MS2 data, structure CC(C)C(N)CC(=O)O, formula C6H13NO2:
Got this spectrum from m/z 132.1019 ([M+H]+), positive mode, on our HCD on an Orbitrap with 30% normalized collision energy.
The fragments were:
41.0385[3]
55.0541[12]
69.0696[35]
72.0805[100]
73.0645[13]
97.0646[3]
